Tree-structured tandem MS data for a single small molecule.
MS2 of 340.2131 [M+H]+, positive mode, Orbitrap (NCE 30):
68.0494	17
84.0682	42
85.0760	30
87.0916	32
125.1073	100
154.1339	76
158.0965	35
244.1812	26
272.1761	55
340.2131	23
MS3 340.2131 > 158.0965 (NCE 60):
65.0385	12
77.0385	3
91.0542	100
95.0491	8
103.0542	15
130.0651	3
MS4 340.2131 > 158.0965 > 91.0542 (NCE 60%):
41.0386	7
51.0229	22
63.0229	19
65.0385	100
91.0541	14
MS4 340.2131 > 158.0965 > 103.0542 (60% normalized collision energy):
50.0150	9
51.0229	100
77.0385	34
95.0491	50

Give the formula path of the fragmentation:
C19H26N5O+ -(C8H14N4O)-> C11H12N+ -(C4H5N)-> C7H7+
C19H26N5O+ -(C8H14N4O)-> C11H12N+ -(C3H5N)-> C8H7+
What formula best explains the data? C19H25N5O
What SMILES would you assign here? n1cccn1C(C(=O)N1CCC(N2CCNCC2)C1)c1ccccc1
